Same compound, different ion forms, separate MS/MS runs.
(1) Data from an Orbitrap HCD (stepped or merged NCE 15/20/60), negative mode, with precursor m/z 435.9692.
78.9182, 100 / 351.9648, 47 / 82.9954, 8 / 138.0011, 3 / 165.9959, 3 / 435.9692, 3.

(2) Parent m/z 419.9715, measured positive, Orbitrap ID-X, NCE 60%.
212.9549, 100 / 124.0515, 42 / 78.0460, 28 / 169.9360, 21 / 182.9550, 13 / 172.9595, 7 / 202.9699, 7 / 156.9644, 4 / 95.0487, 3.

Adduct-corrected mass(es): 436.9765 from 435.9692 as [M-H]-; 436.9748 from 419.9715 as [M+H-H2O]+.
Question: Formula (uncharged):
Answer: C18H16BrNO3S2
Question: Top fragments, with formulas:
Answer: from the [M+H-H2O]+ precursor, 212.9549 C8H6BrO2+, 172.9595 C6H6BrO+, 156.9644 C6H6Br+, 78.0460 C6H6+
Question: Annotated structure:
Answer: c1(Br)ccc(OC)cc1C(=O)NCC(O)(c1ccsc1)c1cccs1
